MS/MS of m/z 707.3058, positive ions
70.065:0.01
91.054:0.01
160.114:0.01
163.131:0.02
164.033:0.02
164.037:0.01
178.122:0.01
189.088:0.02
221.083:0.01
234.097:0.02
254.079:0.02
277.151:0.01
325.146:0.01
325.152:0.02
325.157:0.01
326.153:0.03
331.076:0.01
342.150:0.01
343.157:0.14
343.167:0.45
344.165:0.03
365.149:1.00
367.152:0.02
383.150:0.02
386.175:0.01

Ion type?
[2M+Na]+
Chemical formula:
C19H22N2O4
What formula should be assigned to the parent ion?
C38H44N4NaO8+
Exam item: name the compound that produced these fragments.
5-[benzyl(2-hydroxy-2-methylpropyl)carbamoyl]-6-methylpyridine-3-carboxylic acid
Putative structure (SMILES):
Cc1ncc(C(=O)O)cc1C(=O)N(Cc1ccccc1)CC(C)(C)O
Instrument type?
Bruker timsTOF Pro 2
CE:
stepped 20/40/60 eV
Collision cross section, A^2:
260.6
